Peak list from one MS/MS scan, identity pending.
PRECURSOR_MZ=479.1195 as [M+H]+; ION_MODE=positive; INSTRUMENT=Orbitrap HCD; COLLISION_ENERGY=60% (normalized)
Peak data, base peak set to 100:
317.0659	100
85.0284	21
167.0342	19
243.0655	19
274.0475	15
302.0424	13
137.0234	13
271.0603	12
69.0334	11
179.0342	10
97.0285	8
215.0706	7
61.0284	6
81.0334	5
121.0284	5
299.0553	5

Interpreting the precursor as [M+H]+ gives M = 479.1195 - 1.0073, i.e. 478.1122 Da.
Mass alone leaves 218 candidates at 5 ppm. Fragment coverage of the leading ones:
C21H20F2N4O5S 0.0 ppm, 100%
C23H26O7S2 +0.5 ppm, 100%
C23H18N4O8 -0.5 ppm, 100%
C22H22O12 +2.3 ppm, 100%
Coverage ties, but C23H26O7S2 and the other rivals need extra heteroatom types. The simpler C22H22O12 is right (+2.3 ppm; RDBE 12).
MS2 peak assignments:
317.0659 C16H13O7+, loss of an anhydrohexose (C6H10O5)
302.0424 C15H10O7+, loss of C7H13O5
274.0475 C14H10O6+, loss of C8H13O6
243.0655 C14H11O4+, loss of C8H12O8
85.0284 C4H5O2+, loss of C18H18O10
The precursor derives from Rhamnetin 3-O- (C22H22O12), SMILES COc1cc(O)c2c(=O)c(OC3OC(CO)C(O)C(O)C3O)c(-c3ccc(O)c(O)c3)oc2c1.
What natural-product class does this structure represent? Shikimates and Phenylpropanoids > Flavonoids
Where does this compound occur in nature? Oxytropis strobilacea, Oxytropis racemosa
